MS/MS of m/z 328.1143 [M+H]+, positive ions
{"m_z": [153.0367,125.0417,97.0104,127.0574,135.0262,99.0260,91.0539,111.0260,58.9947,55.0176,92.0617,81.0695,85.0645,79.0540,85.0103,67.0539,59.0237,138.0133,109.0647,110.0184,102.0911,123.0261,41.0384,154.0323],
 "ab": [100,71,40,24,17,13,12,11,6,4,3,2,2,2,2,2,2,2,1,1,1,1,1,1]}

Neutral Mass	327.1075
Formula	C14H21N3O2S2
Fragments	153.0367 C8H9OS+; 135.0262 C8H7S+; 127.0574 C7H11S+; 125.0417 C7H9S+; 111.0260 C6H7S+; 99.0260 C5H7S+; 97.0104 C5H5S+; 58.9947 C2H3S+
Smiles	CCc1c(C(=O)NNC(=S)NCC2CCCO2)csc1C
Instrument	Orbitrap ID-X
Collision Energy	NCE 60
